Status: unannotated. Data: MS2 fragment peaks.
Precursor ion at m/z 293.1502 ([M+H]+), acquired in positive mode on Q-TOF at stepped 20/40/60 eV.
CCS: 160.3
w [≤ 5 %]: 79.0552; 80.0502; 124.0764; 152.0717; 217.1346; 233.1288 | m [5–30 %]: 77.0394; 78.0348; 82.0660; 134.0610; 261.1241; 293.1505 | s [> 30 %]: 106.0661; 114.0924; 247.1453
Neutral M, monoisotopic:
292.1423
Precursor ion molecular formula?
C15H21N2O4+
Major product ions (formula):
261.1241 C14H17N2O3+; 247.1453 C14H19N2O2+; 134.0610 C8H8NO+; 114.0924 C6H12NO+; 106.0661 C7H8N+; 82.0660 C5H8N+; 78.0348 C5H4N+; 77.0394 C6H5+
What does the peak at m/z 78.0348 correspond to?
C5H4N+
In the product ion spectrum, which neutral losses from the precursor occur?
CH4O (methanol) to 261.1241; CH2O2 (formic acid (or H2O + CO)) to 247.1453
Give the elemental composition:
C15H20N2O4
Rings/DBs:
7
List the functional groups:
carboxylic acid, amide, methoxy, pyridine, pyrrolidine
Compound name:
1-(3-ethylpyridine-2-carbonyl)-2-(methoxymethyl)pyrrolidine-2-carboxylic acid
Molecular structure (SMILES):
COCC1(C(=O)O)CCCN1C(=O)c1ncccc1CC
